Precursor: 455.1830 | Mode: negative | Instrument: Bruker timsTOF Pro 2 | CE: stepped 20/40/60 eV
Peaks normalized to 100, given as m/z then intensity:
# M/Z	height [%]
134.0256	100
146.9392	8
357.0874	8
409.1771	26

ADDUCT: [M+HCOO]-
CANDIDATE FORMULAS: C23H32ClFOS (+0.4 ppm), C16H23F5N6O (-1.3 ppm), C23H26N2O5 (+1.5 ppm), C17H35N2O3PS2 (+5.2 ppm), C16H26ClF3N6O (+9.6 ppm); 123 CHNOPSFCl formulas within 10 ppm
FORMULA: C23H26N2O5
FRAGMENTS: 409.1771 C23H25N2O5-; 134.0256 C7H4NO2-
SMILES: C(NC(=O)CCCn1c(=O)oc2ccccc21)c1cc2c(cc1OCC)CC(C)O2
